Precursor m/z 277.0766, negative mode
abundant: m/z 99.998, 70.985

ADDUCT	[M-H]-
NEUTRAL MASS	278.0837
CANDIDATE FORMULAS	C12H14N4O2S (+0.5 ppm), C11H19ClN2O2S (-6.1 ppm), C11H16ClF5 (-7.9 ppm); 36 CHNOPSFCl formulas within 10 ppm
FORMULA	C12H14N4O2S
FRAGMENTS	99.998 C2H2N3S-
SMILES	O=C(Nc1cnns1)NC(CO)Cc1ccccc1
NAME	1-[(2R)-1-hydroxy-3-phenylpropan-2-yl]-3-(1,2,3-thiadiazol-5-yl)urea
INSTRUMENT	Bruker timsTOF Pro 2
COLLISION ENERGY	40 eV
CCS	162.4
